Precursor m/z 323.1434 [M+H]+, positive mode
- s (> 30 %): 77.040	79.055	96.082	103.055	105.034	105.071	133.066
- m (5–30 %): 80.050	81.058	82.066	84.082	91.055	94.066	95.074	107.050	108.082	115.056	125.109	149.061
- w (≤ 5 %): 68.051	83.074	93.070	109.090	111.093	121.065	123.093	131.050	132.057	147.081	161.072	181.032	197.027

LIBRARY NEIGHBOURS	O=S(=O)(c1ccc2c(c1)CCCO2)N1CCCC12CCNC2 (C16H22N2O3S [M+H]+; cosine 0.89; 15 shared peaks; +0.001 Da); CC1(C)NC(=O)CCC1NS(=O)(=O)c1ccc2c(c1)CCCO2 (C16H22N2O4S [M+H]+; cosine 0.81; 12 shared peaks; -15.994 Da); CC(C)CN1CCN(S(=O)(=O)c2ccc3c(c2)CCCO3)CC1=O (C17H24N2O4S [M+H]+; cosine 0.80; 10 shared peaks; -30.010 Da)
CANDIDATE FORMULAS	C16H20ClFN4 (+0.2 ppm), C9H22N8OS2 (+1.0 ppm), C15H27ClO3S (-2.5 ppm), C16H22N2O3S (+3.1 ppm), C17H23O4P (+8.5 ppm); 44 CHNOPSFCl formulas within 10 ppm
FORMULA	C16H22N2O3S
FRAGMENTS	133.066 C9H9O+, 105.071 C8H9+, 96.082 C6H10N+
DIAGNOSTIC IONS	84.082 = tetrahydropyridinium (piperidine type); 77.040 = phenyl
SMILES	O=S(=O)(c1ccc2c(c1)CCCO2)N1CCCC2CNCC21
INSTRUMENT	Bruker timsTOF Pro 2
COLLISION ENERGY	60 eV
CCS	177.1
